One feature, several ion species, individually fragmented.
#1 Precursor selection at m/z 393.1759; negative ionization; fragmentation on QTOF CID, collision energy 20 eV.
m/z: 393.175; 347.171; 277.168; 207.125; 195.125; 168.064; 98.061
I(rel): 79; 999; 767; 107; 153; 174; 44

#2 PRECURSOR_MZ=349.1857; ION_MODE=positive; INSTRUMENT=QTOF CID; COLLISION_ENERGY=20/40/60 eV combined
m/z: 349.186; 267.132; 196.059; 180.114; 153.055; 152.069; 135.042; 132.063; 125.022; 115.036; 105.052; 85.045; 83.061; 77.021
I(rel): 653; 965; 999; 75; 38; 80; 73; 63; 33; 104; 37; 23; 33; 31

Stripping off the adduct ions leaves 348.1777 from 393.1759 as [M+HCOO]-, 348.1784 from 349.1857 as [M+H]+.
- What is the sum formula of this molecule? C15H23F3N4O2
- Label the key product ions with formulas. from the [M+H]+ precursor, 267.132 C11H18F3N2O2+; 196.059 C7H9F3NO2+; 180.114 C9H14N3O+; 152.069 C6H9F3N+; 115.036 C3H6F3O+
- Structure, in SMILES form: C1CN(C(=O)NCC(C)Cn2ccnc2C)CCC1(O)C(F)(F)F
